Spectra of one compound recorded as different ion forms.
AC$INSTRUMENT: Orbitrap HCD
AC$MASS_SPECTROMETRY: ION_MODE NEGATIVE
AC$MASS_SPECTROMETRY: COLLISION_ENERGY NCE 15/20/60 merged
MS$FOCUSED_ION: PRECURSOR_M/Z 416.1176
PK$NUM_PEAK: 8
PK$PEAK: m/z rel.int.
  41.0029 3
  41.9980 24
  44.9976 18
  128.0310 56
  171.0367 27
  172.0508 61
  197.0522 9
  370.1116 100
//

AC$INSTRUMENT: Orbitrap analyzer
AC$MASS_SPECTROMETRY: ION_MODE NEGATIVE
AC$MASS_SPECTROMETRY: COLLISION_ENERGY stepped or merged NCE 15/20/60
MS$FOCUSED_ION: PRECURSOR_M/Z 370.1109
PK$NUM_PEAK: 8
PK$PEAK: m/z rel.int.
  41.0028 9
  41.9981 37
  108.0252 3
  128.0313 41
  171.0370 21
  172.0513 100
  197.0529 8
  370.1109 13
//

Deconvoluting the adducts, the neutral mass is 371.1194 from 416.1176 as [M+HCOO]-; 371.1182 from 370.1109 as [M-H]-.
Question: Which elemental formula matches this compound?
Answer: C18H15F2N5O2
Question: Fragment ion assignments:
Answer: from the [M+HCOO]- precursor, 370.1116 C18H14F2N5O2-; 172.0508 C9H6N3O-; 41.9980 CNO-; 41.0029 C2HO-
Question: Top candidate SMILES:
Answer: c1(-c2ccc(=O)n(CCNC(=O)Nc3ccc(F)cc3F)n2)cccnc1
